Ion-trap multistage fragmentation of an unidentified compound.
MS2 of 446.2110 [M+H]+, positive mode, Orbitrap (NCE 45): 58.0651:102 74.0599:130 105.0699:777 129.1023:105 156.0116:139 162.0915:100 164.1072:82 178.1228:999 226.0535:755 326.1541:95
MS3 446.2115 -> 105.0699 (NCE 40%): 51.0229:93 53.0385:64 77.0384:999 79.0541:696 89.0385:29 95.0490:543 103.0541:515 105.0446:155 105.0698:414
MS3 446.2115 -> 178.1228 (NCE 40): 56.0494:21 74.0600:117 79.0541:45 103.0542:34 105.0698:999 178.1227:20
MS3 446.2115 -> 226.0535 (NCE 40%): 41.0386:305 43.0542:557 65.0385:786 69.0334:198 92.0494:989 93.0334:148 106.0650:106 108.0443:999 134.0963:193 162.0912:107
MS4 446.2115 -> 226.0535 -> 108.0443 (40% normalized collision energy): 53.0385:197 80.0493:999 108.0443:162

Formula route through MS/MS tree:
C23H32N3O4S+ -(C15H23N3O4S)-> C8H9+
C23H32N3O4S+ -(C12H16N2O3S)-> C11H16NO+
C23H32N3O4S+ -(C13H20N2O)-> C10H12NO3S+
Formula	C23H31N3O4S
Smiles	CC(C)C(=O)Nc1ccc(S(=O)(=O)NCCCN2CCOC(c3ccccc3)C2)cc1
